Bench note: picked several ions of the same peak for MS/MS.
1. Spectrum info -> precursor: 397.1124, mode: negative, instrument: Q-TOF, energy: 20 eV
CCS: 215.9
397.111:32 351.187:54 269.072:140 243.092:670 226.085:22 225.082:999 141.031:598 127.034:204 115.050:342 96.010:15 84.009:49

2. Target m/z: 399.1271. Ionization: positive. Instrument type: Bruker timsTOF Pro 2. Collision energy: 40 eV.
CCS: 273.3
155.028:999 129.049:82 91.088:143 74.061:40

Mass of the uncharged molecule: 398.1197 from 397.1124 as [M-H]-; 398.1198 from 399.1271 as [M+H]+.
What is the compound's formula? C15H22N6O3S2
Product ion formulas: from the [M-H]- precursor, 243.092 C9H15N4O2S-; 225.082 C9H13N4OS-; 141.031 C5H5N2O3-; 127.034 C5H7N2S-; 115.050 C4H7N2O2-
Candidate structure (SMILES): C(O)(CNC(=O)Nc1nc(C)c(C)s1)CNC(=O)Nc1nc(C)c(C)s1
